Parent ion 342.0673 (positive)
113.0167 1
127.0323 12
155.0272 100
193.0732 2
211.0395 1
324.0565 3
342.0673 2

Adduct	[M+H]+
Neutral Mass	341.0601
Formula	C14H16ClN3O3S
Fragments	324.0565 C14H15ClN3O2S+, 155.0272 C6H7N2OS+, 127.0323 C5H7N2S+
Smiles	COc1cc(OC)c(NC(=O)CSc2nccn2C)cc1Cl
Instrument	Orbitrap ID-X
Collision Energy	NCE 30%
